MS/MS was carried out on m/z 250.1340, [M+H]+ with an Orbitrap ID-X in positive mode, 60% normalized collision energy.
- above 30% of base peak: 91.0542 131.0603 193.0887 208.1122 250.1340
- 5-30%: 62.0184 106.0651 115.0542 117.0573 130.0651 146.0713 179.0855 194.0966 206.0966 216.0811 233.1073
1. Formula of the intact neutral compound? C16H15N3
2. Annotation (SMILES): NC1=NCC2c3ccccc3Cc3ccccc3N12
3. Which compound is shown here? epinastine
